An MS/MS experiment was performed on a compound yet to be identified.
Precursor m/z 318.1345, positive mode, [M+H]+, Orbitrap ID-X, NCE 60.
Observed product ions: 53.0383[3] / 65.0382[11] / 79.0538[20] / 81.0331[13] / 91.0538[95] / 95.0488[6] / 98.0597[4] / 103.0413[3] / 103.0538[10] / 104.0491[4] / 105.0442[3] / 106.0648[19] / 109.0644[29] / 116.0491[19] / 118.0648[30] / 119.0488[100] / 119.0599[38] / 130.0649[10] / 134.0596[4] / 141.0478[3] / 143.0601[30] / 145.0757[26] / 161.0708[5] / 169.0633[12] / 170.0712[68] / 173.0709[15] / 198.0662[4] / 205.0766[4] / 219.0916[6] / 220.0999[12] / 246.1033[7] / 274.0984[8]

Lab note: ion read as [M+H]+, so M = 318.1345 - 1.0073 = 317.1272 Da.
Formula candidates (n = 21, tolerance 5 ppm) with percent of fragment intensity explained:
C10H19N7O3S +0.7 ppm, 80%
C18H15N5O -1.4 ppm, 98%
C10H17ClFN9 -2.3 ppm, 74%
C17H19NO5 +2.8 ppm, 62%
C15H16FN5O2 -5.0 ppm, 99%
Coverage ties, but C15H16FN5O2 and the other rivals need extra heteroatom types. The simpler C18H15N5O is right (-1.4 ppm; RDBE 14).
Key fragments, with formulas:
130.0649 C9H8N+, loss of C9H8N4O
118.0648 C8H8N+, loss of C10H8N4O
116.0491 C8H6N+, loss of C10H10N4O
91.0538 C7H7+, loss of C11H9N5O
79.0538 C6H7+, loss of C12H9N5O
Identified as 1-(4-methylphenyl)-5-[5-(4-methylphenyl)-4-isoxazolyl]-1H-tetraazole (C18H15N5O); SMILES: Cc1ccc(-c2oncc2-c2nnnn2-c2ccc(C)cc2)cc1
